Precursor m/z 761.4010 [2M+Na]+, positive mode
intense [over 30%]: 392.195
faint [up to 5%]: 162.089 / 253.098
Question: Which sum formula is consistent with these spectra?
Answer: C21H27N3O3
Question: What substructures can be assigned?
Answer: carboxylic acid; amide; benzene ring; piperidine; pyrazole
Question: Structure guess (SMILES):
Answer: C1(CCC(=O)O)CCCCN1C(=O)c1ccc(Cn2nc(C)cc2C)cc1
Question: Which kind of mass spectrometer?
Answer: Bruker timsTOF Pro 2
Question: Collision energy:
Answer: 60 eV
Question: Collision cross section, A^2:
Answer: 259.3
